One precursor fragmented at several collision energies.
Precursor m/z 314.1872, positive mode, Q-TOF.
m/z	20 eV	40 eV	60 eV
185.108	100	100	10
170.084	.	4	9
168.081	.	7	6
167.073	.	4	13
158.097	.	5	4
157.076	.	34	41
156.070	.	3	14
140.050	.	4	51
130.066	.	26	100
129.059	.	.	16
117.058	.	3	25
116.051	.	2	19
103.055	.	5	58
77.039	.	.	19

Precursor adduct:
[M+H]+
Formula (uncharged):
C18H23N3O2
SMILES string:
CCn1cc(CN2CCCC2CC(=O)O)c(-c2ccccc2)n1
Name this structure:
2-{1-[(1-ethyl-3-phenyl-1H-pyrazol-4-yl)methyl]pyrrolidin-2-yl}acetic acid
